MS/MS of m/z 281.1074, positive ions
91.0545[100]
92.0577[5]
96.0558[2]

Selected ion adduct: [M+H]+
Empirical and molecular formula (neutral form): C12H16N4O2S
Elemental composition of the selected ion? C12H17N4O2S+
Predicted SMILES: CN(Cc1ncnn1C)S(=O)(=O)Cc1ccccc1
Instrument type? Bruker timsTOF Pro 2
Collision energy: 60 eV
Collision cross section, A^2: 158.0
